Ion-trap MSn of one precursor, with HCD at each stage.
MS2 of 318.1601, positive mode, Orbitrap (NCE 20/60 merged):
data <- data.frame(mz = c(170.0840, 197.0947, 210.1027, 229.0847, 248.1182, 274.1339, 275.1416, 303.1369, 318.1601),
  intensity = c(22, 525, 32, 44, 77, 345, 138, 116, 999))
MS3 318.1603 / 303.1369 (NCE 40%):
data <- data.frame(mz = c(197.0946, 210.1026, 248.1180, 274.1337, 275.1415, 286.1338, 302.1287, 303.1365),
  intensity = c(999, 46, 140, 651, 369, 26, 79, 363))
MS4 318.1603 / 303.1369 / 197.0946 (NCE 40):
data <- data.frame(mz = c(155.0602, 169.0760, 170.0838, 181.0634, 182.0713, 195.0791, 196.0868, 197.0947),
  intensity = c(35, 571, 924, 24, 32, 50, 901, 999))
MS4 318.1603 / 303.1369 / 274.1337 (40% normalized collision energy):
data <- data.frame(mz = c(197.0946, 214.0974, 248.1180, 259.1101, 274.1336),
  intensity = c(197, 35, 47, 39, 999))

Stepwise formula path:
C20H20N3O+, minus CH3 gives C19H17N3O+, minus C7H6O gives C12H11N3+
C20H20N3O+, minus CH3 gives C19H17N3O+, minus CHO gives C18H16N3+
{"adduct": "[M+H]+", "formula": "C20H19N3O", "smiles": "c1(OC)ccc(N2C(C)=Nc3ccc(C)c4nc(C)cc2c34)cc1", "name": "3-(4-methoxyphenyl)-2,5,7-trimethyl-3H-pyrido[4,3,2-de]quinazoline"}
